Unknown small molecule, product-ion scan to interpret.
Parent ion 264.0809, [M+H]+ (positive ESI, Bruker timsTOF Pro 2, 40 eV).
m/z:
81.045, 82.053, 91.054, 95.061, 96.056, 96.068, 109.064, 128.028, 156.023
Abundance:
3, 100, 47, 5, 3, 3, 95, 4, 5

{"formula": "C12H13N3O2S", "smiles": "n1cc(NS(=O)(=O)Cc2ccccc2)ccc1N"}
